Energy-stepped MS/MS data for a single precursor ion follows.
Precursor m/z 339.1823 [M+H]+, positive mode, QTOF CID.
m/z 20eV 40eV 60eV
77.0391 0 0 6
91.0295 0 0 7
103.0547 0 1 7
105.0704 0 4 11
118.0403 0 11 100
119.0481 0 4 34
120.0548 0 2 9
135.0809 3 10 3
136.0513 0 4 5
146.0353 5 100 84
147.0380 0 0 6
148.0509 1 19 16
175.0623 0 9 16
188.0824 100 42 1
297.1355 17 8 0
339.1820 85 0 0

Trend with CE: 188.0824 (C10H10N3O+) dominant early, 118.0403 (C6H4N3+) dominant late.
1. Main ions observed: 297.1355 C16H17N4O2+; 188.0824 C10H10N3O+; 175.0623 C8H7N4O+; 148.0509 C7H6N3O+; 146.0353 C7H4N3O+; 135.0809 C9H11O+; 119.0481 C8H7O+; 118.0403 C6H4N3+
2. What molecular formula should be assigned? C19H22N4O2
3. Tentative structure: COc1ccccc1CCNC(=O)c1cnc2c(cnn2C(C)C)c1
